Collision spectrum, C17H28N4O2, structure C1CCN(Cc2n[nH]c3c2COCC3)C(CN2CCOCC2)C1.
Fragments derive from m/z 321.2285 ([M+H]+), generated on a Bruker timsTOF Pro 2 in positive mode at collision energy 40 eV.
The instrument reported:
234.1603 = 93 = C13H20N3O+ / 217.1346 = 2 = C13H17N2O+ / 204.1505 = 7 = C12H18N3+ / 151.0871 = 4 = C8H11N2O+ / 137.0718 = 100 = C7H9N2O+ / 121.0764 = 4 = C7H9N2+ / 110.0601 = 4 = C6H8NO+ / 107.0611 = 9 = C6H7N2+ / 98.0972 = 44 = C6H12N+ / 96.0804 = 3 = C6H10N+ / 81.0705 = 3 = C6H9+
